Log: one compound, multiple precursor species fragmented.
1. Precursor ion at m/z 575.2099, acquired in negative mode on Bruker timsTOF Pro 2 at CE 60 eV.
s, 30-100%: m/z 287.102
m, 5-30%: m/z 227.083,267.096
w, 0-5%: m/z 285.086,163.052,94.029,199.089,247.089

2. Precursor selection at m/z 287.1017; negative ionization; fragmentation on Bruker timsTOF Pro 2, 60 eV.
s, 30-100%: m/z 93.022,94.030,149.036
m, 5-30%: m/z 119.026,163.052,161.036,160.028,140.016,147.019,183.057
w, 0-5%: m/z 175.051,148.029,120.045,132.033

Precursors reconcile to 288.1086 from 575.2099 as [2M-H]-, 288.1090 from 287.1017 as [M-H]-.
Formula	C13H15F3N2O2
Fragments	from the [2M-H]- precursor, 287.102 C13H14F3N2O2-, 227.083 C13H11N2O2-
Smiles	FC(F)(F)C1CCN(C(=O)c2cncc(O)c2)C1(C)C
